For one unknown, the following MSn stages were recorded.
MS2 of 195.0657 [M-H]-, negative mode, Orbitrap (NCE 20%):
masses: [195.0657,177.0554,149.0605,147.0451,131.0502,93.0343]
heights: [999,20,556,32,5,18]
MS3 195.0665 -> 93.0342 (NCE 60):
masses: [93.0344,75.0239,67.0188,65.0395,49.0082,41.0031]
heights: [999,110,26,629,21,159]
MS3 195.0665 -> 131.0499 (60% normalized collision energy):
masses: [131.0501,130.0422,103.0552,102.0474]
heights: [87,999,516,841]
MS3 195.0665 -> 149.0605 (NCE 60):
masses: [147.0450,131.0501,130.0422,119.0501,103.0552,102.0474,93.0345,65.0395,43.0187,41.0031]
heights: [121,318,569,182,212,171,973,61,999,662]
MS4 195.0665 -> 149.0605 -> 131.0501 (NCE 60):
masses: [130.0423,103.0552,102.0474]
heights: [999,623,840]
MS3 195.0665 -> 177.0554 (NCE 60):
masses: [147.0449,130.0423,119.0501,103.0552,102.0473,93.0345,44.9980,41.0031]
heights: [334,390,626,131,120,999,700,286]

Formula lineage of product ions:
C10H11O4- -(C4H6O3)-> C6H5O-
C10H11O4- -(CH4O3)-> C9H7O-
C10H11O4- -(CH2O2)-> C9H9O2- -(H2O)-> C9H7O-
C10H11O4- -(H2O)-> C10H9O3-
Question: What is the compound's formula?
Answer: C10H12O4
Question: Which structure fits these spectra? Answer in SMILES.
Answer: C(Cc1ccc(O)cc1)C(O)C(=O)O
